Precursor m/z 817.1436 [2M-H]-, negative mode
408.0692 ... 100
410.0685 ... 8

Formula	C17H19N3O5S2
Precursor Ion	C34H37N6O10S4-
Fragments	408.0692 C17H18N3O5S2-
Instrument	Bruker timsTOF Pro 2
Collision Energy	20 eV
Ccs	263.1
